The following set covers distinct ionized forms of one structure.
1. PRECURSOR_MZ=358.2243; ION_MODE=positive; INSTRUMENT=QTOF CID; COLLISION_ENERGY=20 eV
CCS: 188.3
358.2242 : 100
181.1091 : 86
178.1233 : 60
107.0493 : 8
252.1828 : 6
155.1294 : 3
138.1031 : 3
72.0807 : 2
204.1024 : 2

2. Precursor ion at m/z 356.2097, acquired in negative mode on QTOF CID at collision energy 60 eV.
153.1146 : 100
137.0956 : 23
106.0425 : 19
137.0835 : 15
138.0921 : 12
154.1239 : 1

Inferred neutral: 357.2170 from 358.2243 as [M+H]+; 357.2170 from 356.2097 as [M-H]-
- From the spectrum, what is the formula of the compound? C19H27N5O2
- Major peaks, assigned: from the [M+H]+ precursor, 252.1828 C12H22N5O+, 181.1091 C8H13N4O+, 178.1233 C11H16NO+, 155.1294 C7H15N4+, 107.0493 C7H7O+
- Resolved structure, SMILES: c1(C(C)(C)C)nc(CNC(=O)N2Cc3ccccc3OC(C)(C)C2)n[nH]1
